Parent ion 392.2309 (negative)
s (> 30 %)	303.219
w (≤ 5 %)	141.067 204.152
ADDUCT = [M+HCOO]-
NEUTRAL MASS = 347.2321
FORMULA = C18H29N5O2
FRAGMENTS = 303.219 C17H27N4O-; 141.067 C6H9N2O2-
GROUPS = amide; urea; pyridine; piperidine
SMILES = CCCC(NC(N)=O)C(=O)Nc1cnc(N2CCCCC2C)c(C)c1
NAME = (2R)-2-(carbamoylamino)-N-[5-methyl-6-(2-methylpiperidin-1-yl)pyridin-3-yl]pentanamide
INSTRUMENT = Bruker timsTOF Pro 2
COLLISION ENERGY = 40 eV
CCS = 284.4
